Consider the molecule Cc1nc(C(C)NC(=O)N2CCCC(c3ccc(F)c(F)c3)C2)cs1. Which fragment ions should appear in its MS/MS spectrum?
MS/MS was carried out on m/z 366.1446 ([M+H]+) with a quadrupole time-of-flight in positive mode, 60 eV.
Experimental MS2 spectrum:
# strong (>30%)
85.011 / 126.038 [C6H8NS+] / 127.036 [C7H5F2+]
# medium (5-30%)
153.052 [C9H7F2+]
# weak (<5%)
133.045 [C9H6F+] / 164.041
CCS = 178.5
